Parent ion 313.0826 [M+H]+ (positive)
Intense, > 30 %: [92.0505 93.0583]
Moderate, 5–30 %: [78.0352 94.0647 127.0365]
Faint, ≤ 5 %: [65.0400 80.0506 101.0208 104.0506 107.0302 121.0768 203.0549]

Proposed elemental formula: C14H14F2N2O2S. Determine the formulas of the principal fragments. 127.0365 C7H5F2+. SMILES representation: Cc1cc(F)c(S(=O)(=O)N(C)Cc2ccccn2)cc1F. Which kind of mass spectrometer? Bruker timsTOF Pro 2. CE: 60 eV. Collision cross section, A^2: 165.5.
